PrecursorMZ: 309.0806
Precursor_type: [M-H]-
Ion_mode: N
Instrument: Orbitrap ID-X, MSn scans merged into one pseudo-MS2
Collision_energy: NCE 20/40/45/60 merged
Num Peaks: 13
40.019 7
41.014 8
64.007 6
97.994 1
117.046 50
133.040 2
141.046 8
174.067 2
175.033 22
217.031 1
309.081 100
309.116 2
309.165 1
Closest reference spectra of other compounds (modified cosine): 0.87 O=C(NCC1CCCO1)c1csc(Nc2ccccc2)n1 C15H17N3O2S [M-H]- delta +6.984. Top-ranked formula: C16H14N4OS. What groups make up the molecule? amide; aniline nitrogen; benzene ring; pyridine; thiazole. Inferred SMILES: c1(Nc2nc(C(=O)NCc3ccncc3)cs2)ccccc1.
